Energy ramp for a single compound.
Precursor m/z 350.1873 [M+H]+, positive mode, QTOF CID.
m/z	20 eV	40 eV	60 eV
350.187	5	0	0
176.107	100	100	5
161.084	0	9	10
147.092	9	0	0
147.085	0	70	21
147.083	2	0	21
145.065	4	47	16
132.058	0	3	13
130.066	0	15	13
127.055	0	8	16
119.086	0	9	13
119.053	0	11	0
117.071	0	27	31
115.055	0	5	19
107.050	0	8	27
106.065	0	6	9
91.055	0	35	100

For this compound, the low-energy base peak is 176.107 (C11H14NO+) and the high-energy base peak is 91.055 (C7H7+).
Fragment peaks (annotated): 176.107 C11H14NO+, 147.083 C10H11O+, 145.065 C10H9O+, 132.058 C7H6N3+, 130.066 C9H8N+, 127.055 C10H7+, 119.086 C9H11+, 117.071 C9H9+
Composition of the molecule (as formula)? C21H23N3O2
Any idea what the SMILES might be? c1ccc(CCc2noc(CNC3CCc4ccccc4OC3)n2)cc1
